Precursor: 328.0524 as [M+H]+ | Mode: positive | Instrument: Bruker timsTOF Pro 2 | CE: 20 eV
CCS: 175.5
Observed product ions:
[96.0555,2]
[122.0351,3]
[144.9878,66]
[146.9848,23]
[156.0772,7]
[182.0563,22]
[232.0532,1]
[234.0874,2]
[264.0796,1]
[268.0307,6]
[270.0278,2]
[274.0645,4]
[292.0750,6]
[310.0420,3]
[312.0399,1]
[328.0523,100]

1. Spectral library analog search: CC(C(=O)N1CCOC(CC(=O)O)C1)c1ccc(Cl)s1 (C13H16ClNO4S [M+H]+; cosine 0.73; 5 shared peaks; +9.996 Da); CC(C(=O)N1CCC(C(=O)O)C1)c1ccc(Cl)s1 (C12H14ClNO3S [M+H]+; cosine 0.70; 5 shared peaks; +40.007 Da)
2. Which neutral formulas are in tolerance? C13H14ClN3O3S (+2.1 ppm), C11H16ClF2N3S2 (+2.8 ppm), C11H11ClFN7S (-5.5 ppm), C7H14Cl2F3N5O2 (-7.8 ppm); 93 CHNOPSFCl formulas within 10 ppm
3. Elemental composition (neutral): C13H14ClN3O3S
4. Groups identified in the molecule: ester; amide; methoxy; thiophene; pyrazole; aryl chloride
5. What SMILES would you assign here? COC(=O)Cn1ccc(NC(=O)C(C)c2ccc(Cl)s2)n1
